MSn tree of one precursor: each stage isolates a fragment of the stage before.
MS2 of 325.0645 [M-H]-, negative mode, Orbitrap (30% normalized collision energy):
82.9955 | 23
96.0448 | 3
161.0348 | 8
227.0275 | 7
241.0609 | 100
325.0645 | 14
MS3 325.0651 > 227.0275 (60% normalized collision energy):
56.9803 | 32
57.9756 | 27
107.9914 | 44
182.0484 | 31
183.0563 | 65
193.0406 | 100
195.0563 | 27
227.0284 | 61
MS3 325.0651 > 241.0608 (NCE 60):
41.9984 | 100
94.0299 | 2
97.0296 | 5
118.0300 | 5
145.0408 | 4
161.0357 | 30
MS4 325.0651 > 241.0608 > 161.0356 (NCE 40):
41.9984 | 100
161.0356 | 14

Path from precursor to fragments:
C17H13N2O3S- -(C5H6O2)-> C12H7N2OS-
C17H13N2O3S- -(C4H4S)-> C13H9N2O3- -(C5H4O)-> C8H5N2O2-
FORMULA	C17H14N2O3S
SMILES	O=C(Nc1ccccc1C(=O)NCc1ccco1)c1cccs1
